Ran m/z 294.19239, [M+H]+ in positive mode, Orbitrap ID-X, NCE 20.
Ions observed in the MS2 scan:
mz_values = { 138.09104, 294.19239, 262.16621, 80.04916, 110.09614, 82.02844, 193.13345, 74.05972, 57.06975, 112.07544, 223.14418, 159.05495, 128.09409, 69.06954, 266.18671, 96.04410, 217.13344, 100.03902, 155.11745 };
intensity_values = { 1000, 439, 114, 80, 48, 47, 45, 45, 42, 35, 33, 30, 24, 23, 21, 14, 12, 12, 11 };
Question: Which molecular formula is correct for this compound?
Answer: C14H23N5O2
Question: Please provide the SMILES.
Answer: COCC(N)Cc1cn(Cc2coc(C(C)(C)C)n2)nn1
